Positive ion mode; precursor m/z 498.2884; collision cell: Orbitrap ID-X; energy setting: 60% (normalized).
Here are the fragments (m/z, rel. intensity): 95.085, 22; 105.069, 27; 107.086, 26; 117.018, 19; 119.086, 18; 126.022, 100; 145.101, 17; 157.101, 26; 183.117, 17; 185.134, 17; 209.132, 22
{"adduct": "[M+H-H2O]+", "formula": "C26H45NO7S", "precursor_ion": "C26H44NO6S+", "fragments": "157.101 C12H13+; 126.022 C2H8NO3S+; 107.086 C8H11+; 105.069 C8H9+; 95.085 C7H11+", "np_class": "Terpenoids; Steroids", "smiles": "CC(CCC(=O)NCCS(=O)(=O)O)C1CCC2C3C(O)CC4CC(O)CCC4(C)C3CC(O)C12C"}
